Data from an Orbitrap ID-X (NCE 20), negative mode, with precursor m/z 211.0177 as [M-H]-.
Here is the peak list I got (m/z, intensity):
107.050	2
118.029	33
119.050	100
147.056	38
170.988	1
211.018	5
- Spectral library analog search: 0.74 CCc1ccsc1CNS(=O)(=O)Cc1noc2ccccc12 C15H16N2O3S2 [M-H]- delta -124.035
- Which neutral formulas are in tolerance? C11H4F4 (+0.3 ppm), C5H6F2N2O5 (+2.4 ppm), C8H8N2O3S (-2.8 ppm), C6H2F2N6O (-4.0 ppm), C10H9ClO3 (+4.5 ppm); 8 CHNOPSFCl formulas within 5 ppm
- Top-ranked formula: C8H8N2O3S
- MS2 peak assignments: 118.029 C7H4NO-
- Chemical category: Benzisoxazoles
- Which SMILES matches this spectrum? NS(=O)(=O)Cc1noc2ccccc12
- What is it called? zonisamide
